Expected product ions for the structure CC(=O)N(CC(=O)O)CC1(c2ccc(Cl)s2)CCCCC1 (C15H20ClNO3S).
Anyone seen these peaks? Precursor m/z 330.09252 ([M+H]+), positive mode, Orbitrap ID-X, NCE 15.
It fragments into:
LARGE, >30%: [130.97153 [C5H4ClS+]	165.07300 [C10H13S+]	213.04974 [C11H14ClS+]	288.08188 [C13H19ClNO2S+]]
MEDIUM, 5-30%: [76.03908 [C2H6NO2+]	88.03911 [C3H6NO2+]	118.04963 [C4H8NO3+]	330.09103 [C15H21ClNO3S+]]
SMALL, <5%: [97.01050	212.12762 [C11H18NO3+]	312.08194 [C15H19ClNO2S+]]
